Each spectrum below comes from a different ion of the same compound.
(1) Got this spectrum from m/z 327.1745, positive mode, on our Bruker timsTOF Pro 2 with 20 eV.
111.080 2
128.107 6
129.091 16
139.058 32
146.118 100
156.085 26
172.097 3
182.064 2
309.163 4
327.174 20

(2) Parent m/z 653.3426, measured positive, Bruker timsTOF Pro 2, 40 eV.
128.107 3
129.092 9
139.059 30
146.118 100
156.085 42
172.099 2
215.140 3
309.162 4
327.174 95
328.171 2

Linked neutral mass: 326.1672 from 327.1745 as [M+H]+; 326.1677 from 653.3426 as [2M+H]+
Q: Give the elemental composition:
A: C16H26N2O3S
Q: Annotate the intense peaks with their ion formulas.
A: from the [M+H]+ precursor, 156.085 C8H14NS+; 146.118 C7H16NO2+; 139.058 C8H11S+; 129.091 C7H13O2+; 128.107 C7H14NO+
Q: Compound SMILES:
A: Cc1ccc(CC(C)NC(=O)NCC2(CO)CCOCC2)s1
